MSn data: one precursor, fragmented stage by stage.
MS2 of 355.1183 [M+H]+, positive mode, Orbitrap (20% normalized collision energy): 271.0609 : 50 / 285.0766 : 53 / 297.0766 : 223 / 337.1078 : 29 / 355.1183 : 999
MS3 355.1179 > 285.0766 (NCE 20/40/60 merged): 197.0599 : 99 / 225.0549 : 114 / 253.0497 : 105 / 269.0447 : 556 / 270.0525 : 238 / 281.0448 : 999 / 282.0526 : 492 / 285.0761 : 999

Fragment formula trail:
C20H19O6+ -(C4H6O)-> C16H13O5+
Chemical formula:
C20H18O6
Suggested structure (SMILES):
COc1cccc2oc3cc4c(c(O)c3c(=O)c12)C1CCCC(C)(O4)O1
Identify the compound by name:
Chaetoxanthone B
